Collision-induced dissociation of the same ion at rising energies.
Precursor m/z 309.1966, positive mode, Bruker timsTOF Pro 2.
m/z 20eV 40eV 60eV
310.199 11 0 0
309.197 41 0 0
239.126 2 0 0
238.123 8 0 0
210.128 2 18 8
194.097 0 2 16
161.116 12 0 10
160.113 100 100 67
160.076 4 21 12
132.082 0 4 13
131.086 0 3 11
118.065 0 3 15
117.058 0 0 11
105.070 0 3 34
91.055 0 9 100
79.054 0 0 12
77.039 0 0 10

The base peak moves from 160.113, C11H14N+, at the lowest energy to 91.055, C7H7+, at the highest.
{"adduct": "[M+H]+", "fragments": "210.128 C15H16N+, 194.097 C14H12N+, 160.113 C11H14N+, 160.076 C10H10NO+, 132.082 C9H10N+, 131.086 C10H11+, 118.065 C8H8N+, 117.058 C8H7N+", "formula": "C20H24N2O", "name": "N-(3,5-dimethylphenyl)-2-phenyl-2-(pyrrolidin-1-yl)acetamide", "smiles": "Cc1cc(C)cc(NC(=O)C(c2ccccc2)N2CCCC2)c1"}
